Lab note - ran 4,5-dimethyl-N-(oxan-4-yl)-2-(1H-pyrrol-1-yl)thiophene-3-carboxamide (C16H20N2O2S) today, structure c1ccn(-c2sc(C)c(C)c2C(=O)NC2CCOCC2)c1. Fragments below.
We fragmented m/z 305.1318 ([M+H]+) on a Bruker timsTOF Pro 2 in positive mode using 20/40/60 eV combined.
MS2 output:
MZ | Abund %
110.011 | 4
115.055 | 7
116.062 | 4
117.059 | 6
132.081 | 4
134.019 | 7
142.066 | 6
143.073 | 13
149.041 | 4
176.053 | 40
204.049 | 100
206.046 | 7
